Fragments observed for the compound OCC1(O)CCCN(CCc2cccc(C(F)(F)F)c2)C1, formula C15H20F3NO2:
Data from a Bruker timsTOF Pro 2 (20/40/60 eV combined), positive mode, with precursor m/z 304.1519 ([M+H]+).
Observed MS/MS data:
 mass/charge     Relative   assignment
--------------------------------------
     96.0814           22      C6H10N+
    109.0892            4      C7H11N+
    127.0363            2
    133.0454           65
    153.0517           35
    173.0581           25      C9H8F3+
    216.1003            4   C11H13F3N+
    228.1006            5   C12H13F3N+
    256.1318            4   C14H17F3N+
    268.1315           44   C15H17F3N+
    286.1421           58  C15H19F3NO+
    304.1529          100 C15H21F3NO2+
